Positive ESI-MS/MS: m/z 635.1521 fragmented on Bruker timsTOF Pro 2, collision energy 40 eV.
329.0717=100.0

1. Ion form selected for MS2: [2M+Na]+
2. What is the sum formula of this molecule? C15H12F2N2O3
3. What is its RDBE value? 10
